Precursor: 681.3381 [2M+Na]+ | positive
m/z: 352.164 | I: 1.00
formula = C18H23N3O3
instrument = Bruker timsTOF Pro 2
collision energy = 20/40/60 eV combined
ccs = 248.3
